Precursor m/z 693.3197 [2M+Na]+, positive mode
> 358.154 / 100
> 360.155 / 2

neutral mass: 335.1645
formula: C17H22FN3O3
instrument: Bruker timsTOF Pro 2
collision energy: stepped 20/40/60 eV
ccs: 250.3
